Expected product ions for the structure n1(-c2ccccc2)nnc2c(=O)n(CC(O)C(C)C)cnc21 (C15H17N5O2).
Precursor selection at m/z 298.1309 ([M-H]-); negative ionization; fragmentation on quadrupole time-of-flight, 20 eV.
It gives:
strong (>30%): 184.052 212.057 [C10H6N5O-] 226.073 [C11H8N5O-]
medium (5-30%): 117.044 198.068 298.134
weak (<5%): 83.024 143.063 155.051 170.075 183.046
